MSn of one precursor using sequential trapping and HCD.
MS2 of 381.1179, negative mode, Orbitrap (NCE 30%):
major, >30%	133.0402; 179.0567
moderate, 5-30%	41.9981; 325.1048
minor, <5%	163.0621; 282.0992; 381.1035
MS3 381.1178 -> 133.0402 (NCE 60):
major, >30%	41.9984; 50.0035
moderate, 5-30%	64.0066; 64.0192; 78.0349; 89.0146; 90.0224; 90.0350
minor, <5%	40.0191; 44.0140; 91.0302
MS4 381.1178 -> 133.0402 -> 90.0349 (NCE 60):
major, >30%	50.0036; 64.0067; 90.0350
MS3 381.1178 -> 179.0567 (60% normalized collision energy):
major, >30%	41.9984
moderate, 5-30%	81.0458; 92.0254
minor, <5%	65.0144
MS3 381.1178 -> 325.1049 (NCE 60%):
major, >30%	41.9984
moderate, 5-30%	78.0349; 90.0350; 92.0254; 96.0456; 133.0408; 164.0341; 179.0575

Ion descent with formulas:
C15H13N10O3- -(C8H8N8O2)-> C7H5N2O- -(CHNO)-> C6H4N-
C15H13N10O3- -(C8H6N6O)-> C7H7N4O2-
{"adduct": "[M-H]-", "formula": "C15H14N10O3", "smiles": "Cn1ccnc1C1(CNC(=O)c2ccc(-c3nn[nH]n3)cn2)NC(=O)NC1=O"}
